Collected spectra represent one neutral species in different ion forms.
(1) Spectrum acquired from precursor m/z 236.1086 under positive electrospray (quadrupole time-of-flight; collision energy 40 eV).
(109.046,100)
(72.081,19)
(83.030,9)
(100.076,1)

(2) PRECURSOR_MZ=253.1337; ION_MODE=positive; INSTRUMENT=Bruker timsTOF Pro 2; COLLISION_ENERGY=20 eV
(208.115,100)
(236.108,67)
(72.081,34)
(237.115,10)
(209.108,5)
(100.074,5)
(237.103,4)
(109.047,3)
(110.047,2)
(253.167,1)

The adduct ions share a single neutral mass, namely 252.1279 from 236.1086 as [M+H-NH3]+; 252.1264 from 253.1337 as [M+H]+.
FORMULA	C13H17FN2O2
FRAGMENTS	from the [M+H]+ precursor, 237.115 C13H16FNO2+, 236.108 C13H15FNO2+, 209.108 C11H14FN2O+, 208.115 C12H15FNO+, 72.081 C4H10N+
SMILES	CC(C)(CNC(=O)Cc1cccc(F)c1)C(N)=O
